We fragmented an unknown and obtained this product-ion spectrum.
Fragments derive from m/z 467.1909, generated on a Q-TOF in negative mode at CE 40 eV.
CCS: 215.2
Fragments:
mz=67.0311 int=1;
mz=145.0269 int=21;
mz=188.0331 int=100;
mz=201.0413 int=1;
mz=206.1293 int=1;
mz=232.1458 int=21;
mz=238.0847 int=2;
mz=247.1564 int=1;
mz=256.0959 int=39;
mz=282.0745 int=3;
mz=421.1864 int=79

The [M+HCOO]- assignment implies a neutral mass of 467.1909 - 44.9982 = 422.1927 Da.
At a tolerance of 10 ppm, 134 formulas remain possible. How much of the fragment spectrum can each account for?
C19H22N10O2 -0.1 ppm, 100%
C21H33F3OS2 +0.5 ppm, 100%
C21H25F3N4O2 -0.6 ppm, 100%
C19H30N6OS2 +1.1 ppm, 100%
C20H29F3O6 +2.5 ppm, 100%
C21H25F3N4O2 and C19H22N10O2 tie on the fragments. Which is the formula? C21H25F3N4O2 (-0.6 ppm, RDBE 10).
My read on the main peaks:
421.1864 C21H24F3N4O2-, loss of formic acid from the adduct (CH2O2)
256.0959 C13H13F3NO-, loss of C9H13N3O3
232.1458 C13H18N3O-, loss of C9H8F3NO3
188.0331 C8H5F3NO-, loss of C14H21N3O3
145.0269 C7H4F3-, loss of C15H22N4O4
Suggested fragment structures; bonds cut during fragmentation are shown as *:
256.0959 *C1CCN(C(=O)c2ccc(C(F)(F)F)cc2)CC1
232.1458 *CCC(CC*)C(=O)NCC(C)Cn1cccn1
188.0331 *N(*)C(=O)c1ccc(C(F)(F)F)cc1
145.0269 *c1ccc(C(F)(F)F)cc1
So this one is N-[2-methyl-3-(1H-pyrazol-1-yl)propyl]-1-[4-(trifluoromethyl)benzoyl]piperidine-4-carboxamide, C21H25F3N4O2, with SMILES CC(CNC(=O)C1CCN(C(=O)c2ccc(C(F)(F)F)cc2)CC1)Cn1cccn1.
